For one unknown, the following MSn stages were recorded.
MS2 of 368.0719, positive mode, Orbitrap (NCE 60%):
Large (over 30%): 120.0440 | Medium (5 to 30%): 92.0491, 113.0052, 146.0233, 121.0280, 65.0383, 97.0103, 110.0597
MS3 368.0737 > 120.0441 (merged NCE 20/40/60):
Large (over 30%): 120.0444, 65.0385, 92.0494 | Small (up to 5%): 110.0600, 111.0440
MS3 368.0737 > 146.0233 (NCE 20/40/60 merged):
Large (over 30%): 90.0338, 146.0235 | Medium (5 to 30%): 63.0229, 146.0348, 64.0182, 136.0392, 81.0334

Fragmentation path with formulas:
C15H18N3O4S2+ -(C8H12N2O3S2)-> C7H6NO+
C15H18N3O4S2+ -(C7H14N2O2S2)-> C8H4NO2+
1. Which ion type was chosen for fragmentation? [M+H]+
2. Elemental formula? C15H17N3O4S2
3. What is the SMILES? CCNC(=O)c1ccc(NC(=O)Cc2ccc(S(N)(=O)=O)s2)cc1
